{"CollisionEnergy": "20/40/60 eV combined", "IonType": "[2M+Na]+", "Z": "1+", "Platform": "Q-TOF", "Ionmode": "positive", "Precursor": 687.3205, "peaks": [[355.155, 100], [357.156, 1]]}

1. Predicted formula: C17H21FN4O2
